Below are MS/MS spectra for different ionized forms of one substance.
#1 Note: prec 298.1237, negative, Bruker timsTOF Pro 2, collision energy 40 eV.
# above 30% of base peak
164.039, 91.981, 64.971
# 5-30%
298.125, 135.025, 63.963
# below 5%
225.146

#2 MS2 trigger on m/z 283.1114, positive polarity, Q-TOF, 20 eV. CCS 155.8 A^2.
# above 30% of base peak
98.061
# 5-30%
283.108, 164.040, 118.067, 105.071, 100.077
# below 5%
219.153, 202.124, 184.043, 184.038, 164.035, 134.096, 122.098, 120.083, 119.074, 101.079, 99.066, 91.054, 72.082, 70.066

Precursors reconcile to 299.1310 from 298.1237 as [M-H]-, 299.1307 from 283.1114 as [M+H-NH3]+.
formula: C13H21N3O3S
fragments: from the [M+H-NH3]+ precursor, 164.040 C8H8N2S+, 118.067 C8H8N+, 105.071 C8H9+, 100.077 C5H10NO+, 98.061 C5H8NO+
smiles: CC1CN(S(=O)(=O)NCC(N)c2ccccc2)CCO1
